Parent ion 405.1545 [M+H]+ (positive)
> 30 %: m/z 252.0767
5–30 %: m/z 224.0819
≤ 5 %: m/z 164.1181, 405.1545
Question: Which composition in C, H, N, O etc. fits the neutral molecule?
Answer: C22H20N4O4
Question: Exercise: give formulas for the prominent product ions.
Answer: 252.0767 C14H10N3O2+; 224.0819 C13H10N3O+
Question: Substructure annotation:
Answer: amide; methoxy; benzene ring
Question: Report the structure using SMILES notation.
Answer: COc1ccc(OC)c(NC(=O)Cn2cccc2-c2nnc(-c3ccccc3)o2)c1
Question: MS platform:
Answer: Orbitrap ID-X
Question: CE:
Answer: NCE 20
